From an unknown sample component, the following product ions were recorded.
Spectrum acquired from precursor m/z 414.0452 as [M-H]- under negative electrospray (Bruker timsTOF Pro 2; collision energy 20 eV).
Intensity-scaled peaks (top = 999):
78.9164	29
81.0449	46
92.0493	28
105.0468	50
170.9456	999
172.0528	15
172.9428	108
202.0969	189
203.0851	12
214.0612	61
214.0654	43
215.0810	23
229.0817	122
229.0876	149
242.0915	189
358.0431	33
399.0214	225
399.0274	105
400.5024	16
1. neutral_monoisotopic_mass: 415.0532
2. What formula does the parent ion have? C19H17BrN3O3-
3. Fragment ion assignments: 399.0214 C18H14BrN3O3-; 242.0915 C13H12N3O2-; 214.0612 C11H8N3O2-; 202.0969 C11H12N3O-; 170.9456 C6H4BrO-
4. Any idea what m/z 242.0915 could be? C13H12N3O2-
5. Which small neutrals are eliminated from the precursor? CH3 (a methyl radical) to 399.0214
6. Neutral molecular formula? C19H18BrN3O3
7. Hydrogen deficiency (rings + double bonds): 12
8. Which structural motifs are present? amide, benzene ring, pyrazole, aryl bromide
9. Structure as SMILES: C(Oc1ccc(Br)cc1)C(=O)Nc1c(C)n(C)n(-c2ccccc2)c1=O
10. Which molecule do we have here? 2-(4-bromophenoxy)-N-(1,5-dimethyl-3-oxo-2-phenyl-2,3-dihydro-1H-pyrazol-4-yl)acetamide
